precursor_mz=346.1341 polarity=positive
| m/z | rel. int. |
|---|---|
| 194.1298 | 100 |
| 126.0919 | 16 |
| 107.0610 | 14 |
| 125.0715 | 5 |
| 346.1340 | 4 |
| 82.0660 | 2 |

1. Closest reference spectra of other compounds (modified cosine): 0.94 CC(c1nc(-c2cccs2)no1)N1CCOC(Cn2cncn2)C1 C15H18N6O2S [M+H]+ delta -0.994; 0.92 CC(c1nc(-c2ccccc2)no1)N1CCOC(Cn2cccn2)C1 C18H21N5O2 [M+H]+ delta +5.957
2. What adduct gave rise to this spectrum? [M+H]+
3. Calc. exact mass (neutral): 345.1259
4. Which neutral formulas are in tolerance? C16H19N5O2S (+2.5 ppm), C13H17F2N5O4 (+5.7 ppm), C13H25F2NO3S2 (+7.0 ppm), C13H23N5O2S2 (-7.2 ppm); 67 CHNOPSFCl formulas within 10 ppm
5. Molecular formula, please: C16H19N5O2S
6. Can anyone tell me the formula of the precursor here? C16H20N5O2S+
7. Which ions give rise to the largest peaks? 194.1298 C10H16N3O+; 126.0919 C7H12NO+; 125.0715 C6H9N2O+; 107.0610 C6H7N2+
8. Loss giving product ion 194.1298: C6H4N2OS
9. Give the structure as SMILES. CC(c1nc(-c2cccs2)no1)N1CCOC(Cn2cccn2)C1
10. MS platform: Bruker timsTOF Pro 2
11. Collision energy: 20/40/60 eV combined
12. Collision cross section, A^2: 177.3
